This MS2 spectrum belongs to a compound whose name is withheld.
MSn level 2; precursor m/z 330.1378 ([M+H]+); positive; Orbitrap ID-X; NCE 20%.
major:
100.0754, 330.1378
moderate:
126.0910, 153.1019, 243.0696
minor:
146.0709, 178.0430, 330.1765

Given [M+H]+, one obtains M = 330.1378 - 1.0073 = 329.1305 Da.
Against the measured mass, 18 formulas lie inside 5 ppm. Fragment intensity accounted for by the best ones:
C14H21FN3O3P +0.2 ppm, 100%
C16H19N5OS -1.5 ppm, 100%
C13H17F2N5O3 +1.8 ppm, 100%
Candidates C16H19N5OS and C13H17F2N5O3 share identical fragment coverage; final call C16H19N5OS (-1.5 ppm, RDBE 10).
Peak-by-peak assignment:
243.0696 C12H11N4S+, loss of morpholine (C4H9NO)
126.0910 C7H12NO+, loss of C9H8N4S
100.0754 C5H10NO+, loss of C11H10N4S; methylene-morpholinium
Fragment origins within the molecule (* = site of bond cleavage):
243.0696 *CCCc1nn2c(-c3ccccc3)nnc2s1
126.0910 *CCCN1CCOCC1
100.0754 *CN1CCOCC1
Compound: c1ccc(-c2nnc3sc(CCCN4CCOCC4)nn23)cc1; Formula: C16H19N5OS
